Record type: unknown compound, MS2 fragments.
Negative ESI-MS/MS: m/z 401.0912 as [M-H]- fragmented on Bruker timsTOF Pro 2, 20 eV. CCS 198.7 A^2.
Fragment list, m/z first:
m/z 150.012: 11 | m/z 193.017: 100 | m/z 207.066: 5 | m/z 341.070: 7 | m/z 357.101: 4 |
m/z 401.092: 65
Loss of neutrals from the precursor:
CO2 (carbon dioxide) to 357.101; C2H4O2 (acetic acid) to 341.070
Provide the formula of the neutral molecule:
C20H19ClN2O5
Putative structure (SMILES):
COc1ccc(C(CC(=O)O)NC(=O)c2[nH]c3ccccc3c2Cl)cc1OC
Common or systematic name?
3-[(3-chloro-1H-indol-2-yl)formamido]-3-(3,4-dimethoxyphenyl)propanoic acid
